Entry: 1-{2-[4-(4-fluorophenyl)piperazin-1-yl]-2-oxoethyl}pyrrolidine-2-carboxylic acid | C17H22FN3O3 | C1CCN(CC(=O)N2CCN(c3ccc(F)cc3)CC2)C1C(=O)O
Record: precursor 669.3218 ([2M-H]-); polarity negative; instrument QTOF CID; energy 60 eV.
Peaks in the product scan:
mz	RelativeIntensity (%)
126.056	100
334.157	38
154.051	28
110.060	13
Collision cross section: 249.2
